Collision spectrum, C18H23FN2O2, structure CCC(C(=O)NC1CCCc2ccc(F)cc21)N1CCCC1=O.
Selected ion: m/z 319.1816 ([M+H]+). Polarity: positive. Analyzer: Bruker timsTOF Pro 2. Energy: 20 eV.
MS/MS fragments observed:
big peaks [> 30 %]: 126.092; 149.077; 154.087
mid-size peaks [5–30 %]: 171.114
small peaks [≤ 5 %]: 319.182
CCS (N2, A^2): 176.4
